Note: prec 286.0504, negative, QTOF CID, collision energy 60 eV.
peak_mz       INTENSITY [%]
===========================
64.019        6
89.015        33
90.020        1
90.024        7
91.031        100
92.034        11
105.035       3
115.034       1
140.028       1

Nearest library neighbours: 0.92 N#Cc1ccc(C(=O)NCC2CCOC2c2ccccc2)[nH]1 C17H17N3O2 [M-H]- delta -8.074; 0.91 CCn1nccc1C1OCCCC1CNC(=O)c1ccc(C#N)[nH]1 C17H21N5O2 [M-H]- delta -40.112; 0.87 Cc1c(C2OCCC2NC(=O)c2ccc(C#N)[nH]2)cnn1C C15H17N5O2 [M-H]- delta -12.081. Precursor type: [M-H]-. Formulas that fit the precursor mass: C6H9F4N7S (+0.2 ppm), C13H10ClN5O (+1.0 ppm), C8H10ClF4N5 (+5.5 ppm), C14H5N7O (+7.4 ppm), C12H11F2NO5 (-9.9 ppm); 45 CHNOPSFCl formulas within 10 ppm. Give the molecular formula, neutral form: C13H10ClN5O. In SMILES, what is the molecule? Cc1cc(Cl)ccc1NC(=O)c1ccc2nnnn2c1.
